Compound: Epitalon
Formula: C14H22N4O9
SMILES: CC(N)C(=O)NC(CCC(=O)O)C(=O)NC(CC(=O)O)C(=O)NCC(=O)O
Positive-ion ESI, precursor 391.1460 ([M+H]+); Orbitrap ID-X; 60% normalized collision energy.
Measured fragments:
44.0495 <61%> [C2H6N+];
56.0494 <7%> [C3H6N+];
76.0392 <5%> [C2H6NO2+];
84.0443 <74%> [C4H6NO+];
85.0283 <4%> [C4H5O2+];
88.0392 <23%> [C3H6NO2+];
102.0549 <100%> [C4H8NO2+];
110.0236 <22%> [C5H4NO2+];
110.0600 <8%> [C6H8NO+];
122.0964 <16%>;
131.0452 <5%> [C4H7N2O3+];
155.0817 <6%> [C7H11N2O2+];
156.0291 <5%> [C6H6NO4+];
173.0925 <4%> [C7H13N2O3+];
181.0612 <10%> [C8H9N2O3+]
